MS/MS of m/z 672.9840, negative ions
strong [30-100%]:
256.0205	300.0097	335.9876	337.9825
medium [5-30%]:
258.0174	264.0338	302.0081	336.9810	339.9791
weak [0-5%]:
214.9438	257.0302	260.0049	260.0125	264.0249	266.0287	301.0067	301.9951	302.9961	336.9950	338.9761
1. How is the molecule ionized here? [2M-H]-
2. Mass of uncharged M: 336.9942
3. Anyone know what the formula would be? C12H13Cl2NO4S
4. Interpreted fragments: 335.9876 C12H12Cl2NO4S-; 300.0097 C12H11ClNO4S-; 264.0338 C12H10NO4S-; 256.0205 C11H11ClNO2S-
5. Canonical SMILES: O=C(O)CN(C(=O)c1cc(Cl)sc1Cl)C1CCOCC1
6. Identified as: 2-[1-(2,5-dichlorothiophen-3-yl)-N-(oxan-4-yl)formamido]acetic acid
7. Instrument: Bruker timsTOF Pro 2
8. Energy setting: 40 eV
9. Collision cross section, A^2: 255.6
